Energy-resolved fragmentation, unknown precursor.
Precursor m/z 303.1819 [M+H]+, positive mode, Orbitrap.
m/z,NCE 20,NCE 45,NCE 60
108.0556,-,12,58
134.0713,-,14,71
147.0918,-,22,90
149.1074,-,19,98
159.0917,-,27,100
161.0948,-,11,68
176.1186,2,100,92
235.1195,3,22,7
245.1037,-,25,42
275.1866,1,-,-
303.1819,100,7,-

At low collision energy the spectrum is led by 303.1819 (C16H23N4O2+); at high energy, 159.0917 (C10H11N2+) takes over.
1. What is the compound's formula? C16H22N4O2
2. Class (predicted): Organic acids and derivatives > Carboxylic acids and derivatives > Amino acids, peptides, and analogues
3. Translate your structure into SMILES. C=CC(C)(C)c1[nH]cnc1C=C1NC(=O)C(C(C)C)NC1=O
4. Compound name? Aurantiamine
5. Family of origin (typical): Trichocomaceae
